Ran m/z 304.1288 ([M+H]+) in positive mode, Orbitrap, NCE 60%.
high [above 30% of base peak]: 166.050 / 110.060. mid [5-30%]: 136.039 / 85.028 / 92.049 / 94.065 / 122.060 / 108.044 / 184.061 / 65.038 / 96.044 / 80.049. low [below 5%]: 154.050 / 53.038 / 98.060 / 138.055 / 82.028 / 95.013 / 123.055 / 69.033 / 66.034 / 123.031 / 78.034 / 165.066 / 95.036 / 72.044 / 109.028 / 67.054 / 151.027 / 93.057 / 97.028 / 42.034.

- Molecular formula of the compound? C15H17N3O4
- Fragment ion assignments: 166.050 C8H8NO3+; 136.039 C7H6NO2+; 110.060 C6H8NO+
- Which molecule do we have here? 2,6-DIMETHOXY-N-[(2-METHOXYPYRIDIN-3-YL)METHYL]PYRIDINE-3-CARBOXAMIDE
- Annotated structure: COc1ccc(C(=O)NCc2cccnc2OC)c(OC)n1
